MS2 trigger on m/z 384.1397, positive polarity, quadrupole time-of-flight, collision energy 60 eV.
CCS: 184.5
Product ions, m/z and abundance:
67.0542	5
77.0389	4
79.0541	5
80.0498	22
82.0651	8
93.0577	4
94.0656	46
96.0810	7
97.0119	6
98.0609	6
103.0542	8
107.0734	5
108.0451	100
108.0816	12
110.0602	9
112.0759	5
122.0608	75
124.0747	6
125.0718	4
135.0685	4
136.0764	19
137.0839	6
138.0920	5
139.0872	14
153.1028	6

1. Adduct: [M+H]+
2. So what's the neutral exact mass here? 383.1315
3. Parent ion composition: C17H23FN3O4S+
4. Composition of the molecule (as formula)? C17H22FN3O4S
5. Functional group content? amide; sulfone; urea; benzene ring; aryl fluoride
6. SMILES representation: CNC(=O)C1CCS(=O)(=O)C12CN(C(=O)NCCc1cccc(F)c1)C2
